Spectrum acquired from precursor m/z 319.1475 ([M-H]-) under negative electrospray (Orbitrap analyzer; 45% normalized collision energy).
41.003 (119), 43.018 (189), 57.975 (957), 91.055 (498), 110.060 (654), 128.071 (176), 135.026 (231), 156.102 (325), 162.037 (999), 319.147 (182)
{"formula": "C17H24N2O2S", "fragments": "162.037 C9H8NS-, 156.102 C8H14NO2-, 128.071 C6H10NO2-, 110.060 C6H8NO-, 91.055 C7H7-, 57.975 CNS-, 43.018 C2H3O-, 41.003 C2HO-", "groups": "ester; benzene ring; piperidine", "smiles": "O=C(OCC)C1CCN(C(=S)NCCc2ccccc2)CC1"}
